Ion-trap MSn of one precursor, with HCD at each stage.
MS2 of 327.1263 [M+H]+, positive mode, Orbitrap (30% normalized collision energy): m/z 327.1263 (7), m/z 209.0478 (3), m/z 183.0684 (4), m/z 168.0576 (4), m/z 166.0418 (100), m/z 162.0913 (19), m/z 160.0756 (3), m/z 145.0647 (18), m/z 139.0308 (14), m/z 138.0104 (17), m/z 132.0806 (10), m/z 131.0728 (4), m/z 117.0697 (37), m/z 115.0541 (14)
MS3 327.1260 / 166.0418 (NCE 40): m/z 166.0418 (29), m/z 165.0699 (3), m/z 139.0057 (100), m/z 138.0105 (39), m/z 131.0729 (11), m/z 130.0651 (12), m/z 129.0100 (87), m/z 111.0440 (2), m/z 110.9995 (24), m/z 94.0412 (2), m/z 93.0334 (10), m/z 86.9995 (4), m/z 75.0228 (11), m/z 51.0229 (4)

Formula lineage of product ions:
C19H20ClN2O+, minus C10H11NO gives C9H9ClN+
{"formula": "C19H19ClN2O", "smiles": "CCC(=NNC(=O)C1CC1c1ccccc1)c1cccc(Cl)c1"}
